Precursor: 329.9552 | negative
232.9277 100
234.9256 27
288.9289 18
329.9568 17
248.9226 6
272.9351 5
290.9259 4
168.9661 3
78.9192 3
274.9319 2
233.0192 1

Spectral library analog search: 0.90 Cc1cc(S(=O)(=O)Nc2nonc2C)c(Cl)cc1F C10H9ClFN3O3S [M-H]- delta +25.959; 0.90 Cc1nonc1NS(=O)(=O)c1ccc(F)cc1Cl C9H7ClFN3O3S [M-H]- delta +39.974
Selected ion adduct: [M-H]-
Elemental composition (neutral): C10H10BrN3O3S
Composition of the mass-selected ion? C10H9BrN3O3S-
Do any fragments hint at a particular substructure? 78.9192 = bromide
Putative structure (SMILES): Cc1ccc(Br)cc1S(=O)(=O)Nc1nonc1C
Putative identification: 5-bromo-2-methyl-N-(4-methyl-1,2,5-oxadiazol-3-yl)benzene-1-sulfonamide
Instrument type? Bruker timsTOF Pro 2
Which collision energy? 20 eV
Collision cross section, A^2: 159.0
